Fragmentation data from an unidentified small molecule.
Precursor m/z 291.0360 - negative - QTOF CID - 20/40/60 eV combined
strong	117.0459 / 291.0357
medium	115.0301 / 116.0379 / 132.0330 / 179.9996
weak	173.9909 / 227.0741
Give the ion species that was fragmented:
[M-H]-
Monoisotopic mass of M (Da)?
292.0430
Precursor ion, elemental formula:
C12H8FN4O2S-
Major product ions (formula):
179.9996 C7H4N2O2S-, 117.0459 C7H5N2-, 116.0379 C7H4N2-, 115.0301 C7H3N2-
Which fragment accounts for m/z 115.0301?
C7H3N2-
Assign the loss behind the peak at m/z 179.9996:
C5H4FN2
Give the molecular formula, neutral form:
C12H9FN4O2S
Sum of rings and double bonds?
10
Groups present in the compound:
sulfonamide; pyridine; aryl fluoride
Connectivity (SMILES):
O=S(=O)(Nc1ccc(F)cn1)c1c[nH]c2ncccc12
Substance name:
N-(5-fluoropyridin-2-yl)-1H-pyrrolo[2,3-b]pyridine-3-sulfonamide
